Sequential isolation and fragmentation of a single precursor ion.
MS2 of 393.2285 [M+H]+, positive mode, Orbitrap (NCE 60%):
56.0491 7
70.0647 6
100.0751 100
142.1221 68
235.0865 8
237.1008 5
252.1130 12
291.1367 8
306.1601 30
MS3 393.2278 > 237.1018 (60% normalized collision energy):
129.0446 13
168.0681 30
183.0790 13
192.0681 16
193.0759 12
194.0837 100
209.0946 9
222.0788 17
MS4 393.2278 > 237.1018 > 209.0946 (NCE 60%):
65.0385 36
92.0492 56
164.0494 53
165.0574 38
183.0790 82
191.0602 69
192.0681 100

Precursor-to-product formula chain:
C23H29N4O2+ -(C8H16N2O)-> C15H13N2O+ -(N2)-> C15H13O+
{"formula": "C23H28N4O2", "smiles": "CCC(CN1CCOCC1)Nc1nc(-c2ccc(OC)cc2)nc2ccccc12", "name": "2-(4-METHOXYPHENYL)-N-[1-(MORPHOLIN-4-YL)BUTAN-2-YL]QUINAZOLIN-4-AMINE"}
